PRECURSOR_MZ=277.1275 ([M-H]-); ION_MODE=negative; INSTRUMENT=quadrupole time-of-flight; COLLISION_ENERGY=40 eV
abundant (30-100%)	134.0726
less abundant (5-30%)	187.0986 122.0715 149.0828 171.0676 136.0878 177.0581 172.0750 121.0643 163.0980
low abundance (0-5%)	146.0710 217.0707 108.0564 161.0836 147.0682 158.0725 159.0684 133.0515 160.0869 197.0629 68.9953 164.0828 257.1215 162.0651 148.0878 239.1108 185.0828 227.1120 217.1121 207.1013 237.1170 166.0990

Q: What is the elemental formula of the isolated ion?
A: C11H16F3N4O-
Q: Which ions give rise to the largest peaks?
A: 217.0707 C8H8F3N4-; 163.0980 C8H11N4-; 149.0828 C7H9N4-; 146.0710 C8H8N3-; 136.0878 C7H10N3-; 134.0726 C7H8N3-; 122.0715 C6H8N3-; 108.0564 C5H6N3-
Q: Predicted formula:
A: C11H17F3N4O
Q: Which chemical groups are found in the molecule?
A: tertiary amine; trifluoromethyl
Q: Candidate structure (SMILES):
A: FC(F)(F)CN(C)CC1OCCC1c1nc(C)n[nH]1
